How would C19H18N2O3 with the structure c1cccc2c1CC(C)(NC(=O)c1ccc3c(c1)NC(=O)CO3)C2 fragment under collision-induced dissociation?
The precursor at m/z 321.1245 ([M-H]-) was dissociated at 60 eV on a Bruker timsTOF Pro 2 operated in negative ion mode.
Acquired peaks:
118.030	100
120.044	62
93.033	43
191.046	34
143.024	31
136.041	26
89.027	25
163.053	16
121.028	12
